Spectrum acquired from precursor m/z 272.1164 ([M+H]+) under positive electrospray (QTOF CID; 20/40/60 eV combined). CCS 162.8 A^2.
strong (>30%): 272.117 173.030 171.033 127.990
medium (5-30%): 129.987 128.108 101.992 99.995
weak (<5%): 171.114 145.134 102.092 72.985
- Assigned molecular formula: C12H18ClN3O2
- Identify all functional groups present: amide, tertiary amine, morpholine, aryl chloride
- Enter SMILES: CC1COCCN1CCNC(=O)c1cc(Cl)c[nH]1
- Compound: 4-chloro-N-[2-(3-methylmorpholin-4-yl)ethyl]-1H-pyrrole-2-carboxamide
